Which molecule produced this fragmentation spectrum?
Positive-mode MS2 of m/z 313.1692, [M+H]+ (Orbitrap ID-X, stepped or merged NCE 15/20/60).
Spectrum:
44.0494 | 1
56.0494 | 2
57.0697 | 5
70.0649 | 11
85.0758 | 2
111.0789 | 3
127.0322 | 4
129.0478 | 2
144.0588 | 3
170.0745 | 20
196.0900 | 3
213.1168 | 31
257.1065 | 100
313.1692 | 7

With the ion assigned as [M+H]+, the free molecule has mass 313.1692 - 1.0073 = 312.1619.
Candidate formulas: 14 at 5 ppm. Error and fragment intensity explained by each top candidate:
C14H24N4O2S -0.2 ppm, 100%
C14H30ClO3P -0.6 ppm, 72%
C13H26ClFN2O3 +1.0 ppm, 79%
C12H18F2N8 -1.0 ppm, 66%
Under C14H24N4O2S, m/z 129.0478 reads as C5H9N2S+; under C13H26ClFN2O3 it has no valid formula.
Given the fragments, C14H24N4O2S is the most plausible formula (-0.2 ppm; RDBE 5).
Annotated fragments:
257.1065 C10H17N4O2S+, loss of butene (C4H8)
213.1168 C9H17N4S+, loss of C5H8O2 (Boc group as isobutene + CO2)
170.0745 C7H12N3S+, loss of C7H13NO2
144.0588 C5H10N3S+, loss of C9H15NO2
127.0322 C5H7N2S+, loss of C9H18N2O2
70.0649 C4H8N+, loss of C10H17N3O2S
57.0697 C4H9+, loss of C10H16N4O2S; butyl cation
Output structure CC(C)c1nnc(N2CCN(C(=O)OC(C)(C)C)CC2)s1, formula C14H24N4O2S.
